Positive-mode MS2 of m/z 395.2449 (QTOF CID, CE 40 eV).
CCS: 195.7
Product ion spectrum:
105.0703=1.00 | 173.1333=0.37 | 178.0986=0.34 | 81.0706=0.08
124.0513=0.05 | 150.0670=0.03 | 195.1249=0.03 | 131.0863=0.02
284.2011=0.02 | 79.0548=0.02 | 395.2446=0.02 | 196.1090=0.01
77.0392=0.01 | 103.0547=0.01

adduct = [M+H]+
fragments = 178.0986 C9H12N3O+; 173.1333 C13H17+; 105.0703 C8H9+
formula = C23H30N4O2
groups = amide, benzene ring, piperidine
smiles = Cc1cccc(C2(C(=O)NC3CCCN(c4ncc[nH]c4=O)C3)CCCCC2)c1
